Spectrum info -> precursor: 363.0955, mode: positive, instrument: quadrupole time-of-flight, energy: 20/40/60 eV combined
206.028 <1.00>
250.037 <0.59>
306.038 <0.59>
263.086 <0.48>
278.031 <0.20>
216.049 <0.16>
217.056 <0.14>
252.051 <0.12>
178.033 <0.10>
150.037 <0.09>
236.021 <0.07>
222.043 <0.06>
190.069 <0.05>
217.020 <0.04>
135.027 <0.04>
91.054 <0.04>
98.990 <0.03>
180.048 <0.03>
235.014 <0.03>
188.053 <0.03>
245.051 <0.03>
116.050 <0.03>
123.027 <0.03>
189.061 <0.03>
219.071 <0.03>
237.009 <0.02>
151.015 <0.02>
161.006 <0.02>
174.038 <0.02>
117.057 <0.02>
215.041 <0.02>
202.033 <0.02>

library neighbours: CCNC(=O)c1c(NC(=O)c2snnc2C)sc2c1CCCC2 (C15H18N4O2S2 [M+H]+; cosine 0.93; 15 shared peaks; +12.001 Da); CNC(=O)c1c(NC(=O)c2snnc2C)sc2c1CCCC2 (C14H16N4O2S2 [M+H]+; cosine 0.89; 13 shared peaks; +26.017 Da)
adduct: [M+H]+
formula: C16H18N4O2S2
smiles: C=CCNC(=O)c1c(NC(=O)c2snnc2C)sc2c1CCCC2
